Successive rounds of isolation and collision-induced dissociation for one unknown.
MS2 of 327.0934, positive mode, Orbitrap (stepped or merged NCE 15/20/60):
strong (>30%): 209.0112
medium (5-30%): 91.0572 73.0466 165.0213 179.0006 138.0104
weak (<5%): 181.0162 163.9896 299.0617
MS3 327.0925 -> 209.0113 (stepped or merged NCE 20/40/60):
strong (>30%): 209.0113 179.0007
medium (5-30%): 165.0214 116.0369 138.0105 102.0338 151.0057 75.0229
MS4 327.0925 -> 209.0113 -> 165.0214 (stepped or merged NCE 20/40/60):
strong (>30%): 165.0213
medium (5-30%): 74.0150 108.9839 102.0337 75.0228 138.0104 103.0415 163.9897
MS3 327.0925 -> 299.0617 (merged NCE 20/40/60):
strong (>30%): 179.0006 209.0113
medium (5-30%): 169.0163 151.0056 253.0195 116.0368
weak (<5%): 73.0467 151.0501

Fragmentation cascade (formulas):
C14H20ClN2O3Si+ -(C5H14OSi)-> C9H6ClN2O2+ -(CO2)-> C8H6ClN2+
C14H20ClN2O3Si+ -(C2H4)-> C12H16ClN2O3Si+
Adduct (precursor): [M+H]+. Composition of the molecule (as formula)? C14H19ClN2O3Si. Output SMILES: c1nc2c(ccn2COCC[Si](C)(C)C)c(Cl)c1C(=O)O.
